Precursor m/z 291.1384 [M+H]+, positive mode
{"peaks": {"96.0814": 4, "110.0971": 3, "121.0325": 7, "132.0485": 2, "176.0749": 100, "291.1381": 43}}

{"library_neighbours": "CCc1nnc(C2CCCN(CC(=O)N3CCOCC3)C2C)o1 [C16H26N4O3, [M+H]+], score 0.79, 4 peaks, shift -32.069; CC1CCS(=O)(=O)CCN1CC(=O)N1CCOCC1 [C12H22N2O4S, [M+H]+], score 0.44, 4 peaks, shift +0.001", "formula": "C12H22N2O4S", "groups": "amide, sulfone, tertiary amine, morpholine", "smiles": "CC1CCN(CC(=O)N2CCOCC2)CCS1(=O)=O", "instrument": "Bruker timsTOF Pro 2", "collision_energy": "stepped 20/40/60 eV"}
